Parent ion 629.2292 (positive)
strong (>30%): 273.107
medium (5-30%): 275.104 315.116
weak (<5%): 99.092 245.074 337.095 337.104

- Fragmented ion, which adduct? [2M+H]+
- Which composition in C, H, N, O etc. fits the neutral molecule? C14H19FN2O3S
- Precursor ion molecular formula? C28H39F2N4O6S2+
- Note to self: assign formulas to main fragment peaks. 273.107 C12H18FN2O2S+, 99.092 C5H11N2+
- SMILES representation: CC(=O)N1CCCN(S(=O)(=O)c2cc(F)ccc2C)CC1
- MS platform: Bruker timsTOF Pro 2
- Energy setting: 60 eV
- Collision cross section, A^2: 236.9
